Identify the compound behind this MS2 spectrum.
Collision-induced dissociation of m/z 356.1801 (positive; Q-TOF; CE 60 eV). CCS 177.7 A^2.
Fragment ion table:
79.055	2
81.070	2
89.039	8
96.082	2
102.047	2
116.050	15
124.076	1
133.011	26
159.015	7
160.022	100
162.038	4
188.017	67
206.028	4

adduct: [M+H]+
formula: C20H25N3OS
groups: amide, tertiary amine, benzene ring, pyrrolidine, thiazole
smiles: O=C(c1nc(-c2ccccc2)cs1)N1CCCC(N2CCCC2)CC1
